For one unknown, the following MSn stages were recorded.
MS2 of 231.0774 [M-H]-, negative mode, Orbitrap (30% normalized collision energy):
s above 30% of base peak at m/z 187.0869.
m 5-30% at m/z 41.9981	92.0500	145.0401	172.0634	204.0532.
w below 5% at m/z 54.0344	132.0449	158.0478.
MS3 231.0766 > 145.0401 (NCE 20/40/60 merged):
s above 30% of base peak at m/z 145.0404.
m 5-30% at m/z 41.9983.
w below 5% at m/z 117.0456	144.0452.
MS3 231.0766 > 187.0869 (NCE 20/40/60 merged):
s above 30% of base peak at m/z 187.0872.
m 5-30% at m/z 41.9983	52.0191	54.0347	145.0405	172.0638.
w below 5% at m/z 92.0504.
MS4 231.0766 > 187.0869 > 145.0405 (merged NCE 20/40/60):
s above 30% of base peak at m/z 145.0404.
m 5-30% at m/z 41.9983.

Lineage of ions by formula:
C12H11N2O3- -(C4H6O2)-> C8H5N2O-
C12H11N2O3- -(CO2)-> C11H11N2O- -(C3H6)-> C8H5N2O-
Top-ranked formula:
C12H12N2O3
Give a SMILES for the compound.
Cn1c(CCC(=O)O)nc(=O)c2ccccc21
